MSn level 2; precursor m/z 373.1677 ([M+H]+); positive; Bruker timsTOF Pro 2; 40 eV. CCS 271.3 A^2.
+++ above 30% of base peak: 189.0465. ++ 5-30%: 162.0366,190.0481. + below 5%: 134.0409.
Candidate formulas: C11H23ClF2N8O2 (+1.0 ppm), C19H21FN4O3 (+1.8 ppm), C12H26F2N6OS2 (+7.2 ppm), C17H20F4N4O (+8.3 ppm), C18H29ClN2O2S (-9.1 ppm); 82 CHNOPSFCl formulas within 10 ppm. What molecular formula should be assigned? C19H21FN4O3. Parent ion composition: C19H22FN4O3+. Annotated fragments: 189.0465 C10H6FN2O+. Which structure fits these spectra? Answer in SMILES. CC(C)(C)OCc1cc(CNC(=O)c2c[nH]nc2-c2ccc(F)cc2)no1.
